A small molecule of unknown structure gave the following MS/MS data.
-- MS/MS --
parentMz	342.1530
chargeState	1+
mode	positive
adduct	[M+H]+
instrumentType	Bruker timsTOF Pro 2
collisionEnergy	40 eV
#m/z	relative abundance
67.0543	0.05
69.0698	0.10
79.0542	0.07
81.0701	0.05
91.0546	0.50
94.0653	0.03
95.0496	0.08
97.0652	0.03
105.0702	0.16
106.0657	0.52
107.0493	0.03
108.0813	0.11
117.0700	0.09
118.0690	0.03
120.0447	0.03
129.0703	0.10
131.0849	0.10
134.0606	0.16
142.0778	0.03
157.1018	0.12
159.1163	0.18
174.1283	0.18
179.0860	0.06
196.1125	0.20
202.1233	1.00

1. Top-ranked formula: C20H23NO2S
2. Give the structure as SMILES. O=C(Nc1cccc(CS(=O)Cc2ccccc2)c1)C1CCCC1
